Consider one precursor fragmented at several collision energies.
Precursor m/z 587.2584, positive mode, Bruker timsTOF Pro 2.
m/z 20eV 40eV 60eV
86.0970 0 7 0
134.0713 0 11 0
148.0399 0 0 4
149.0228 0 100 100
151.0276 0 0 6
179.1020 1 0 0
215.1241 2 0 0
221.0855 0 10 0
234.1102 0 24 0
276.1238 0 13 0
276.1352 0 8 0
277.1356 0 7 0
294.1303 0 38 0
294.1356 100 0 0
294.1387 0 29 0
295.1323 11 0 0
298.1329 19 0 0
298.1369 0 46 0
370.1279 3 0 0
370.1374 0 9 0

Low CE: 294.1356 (C15H20NO5+) most intense. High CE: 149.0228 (C8H5O3+) most intense.
Adduct	[2M+H]+
Formula	C15H19NO5
Smiles	CC(C)CN(CCC(=O)O)C(=O)c1cccc2c1OCO2
